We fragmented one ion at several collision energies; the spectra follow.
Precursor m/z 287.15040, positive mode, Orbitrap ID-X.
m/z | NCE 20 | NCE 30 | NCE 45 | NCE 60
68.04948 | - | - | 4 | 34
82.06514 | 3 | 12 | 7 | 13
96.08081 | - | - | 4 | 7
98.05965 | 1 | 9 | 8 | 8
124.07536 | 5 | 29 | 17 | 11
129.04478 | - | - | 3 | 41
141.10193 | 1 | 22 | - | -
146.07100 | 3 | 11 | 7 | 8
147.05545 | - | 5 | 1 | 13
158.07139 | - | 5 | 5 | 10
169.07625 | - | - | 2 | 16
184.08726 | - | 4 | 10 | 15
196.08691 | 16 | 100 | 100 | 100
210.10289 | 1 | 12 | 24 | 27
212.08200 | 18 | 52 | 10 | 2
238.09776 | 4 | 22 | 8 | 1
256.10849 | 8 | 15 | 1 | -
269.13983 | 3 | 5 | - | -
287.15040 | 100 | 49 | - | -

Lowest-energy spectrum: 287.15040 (C15H19N4O2+) on top. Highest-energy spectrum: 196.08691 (C12H10N3+) on top.
{"adduct": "[M+H]+", "fragments": "256.10849 C14H14N3O2+; 238.09776 C14H12N3O+; 212.08200 C12H10N3O+; 210.10289 C13H12N3+; 196.08691 C12H10N3+; 184.08726 C11H10N3+; 169.07625 C11H9N2+; 146.07100 C8H8N3+", "formula": "C15H18N4O2", "smiles": "CNC(=O)CC1CN(c2ncc3ccccc3n2)CC1O"}
